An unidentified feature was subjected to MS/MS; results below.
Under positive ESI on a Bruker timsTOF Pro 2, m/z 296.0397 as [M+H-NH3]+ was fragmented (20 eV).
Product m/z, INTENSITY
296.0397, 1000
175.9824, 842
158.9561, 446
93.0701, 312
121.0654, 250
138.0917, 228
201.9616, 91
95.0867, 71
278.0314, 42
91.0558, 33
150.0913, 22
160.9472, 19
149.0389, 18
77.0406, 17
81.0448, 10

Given [M+H-NH3]+, one obtains M = 296.0397 + 16.0193 = 312.0590 Da.
The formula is C12H17BrN4O (+1.3 ppm, RDBE 6).
Here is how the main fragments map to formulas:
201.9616 C5H5BrN3O+, loss of C7H10
175.9824 C4H7BrN3+, loss of C8H8O
158.9561 C4H4BrN2+, loss of C8H11NO
138.0917 C8H12NO+, loss of C4H3BrN2
121.0654 C8H9O+, loss of C4H6BrN3
95.0867 C7H11+, loss of C5H4BrN3O
93.0701 C7H9+, loss of C5H6BrN3O
Formula C12H17BrN4O - structure NC1CC2CC(C(=O)NCc3[nH]ncc3Br)CC12.
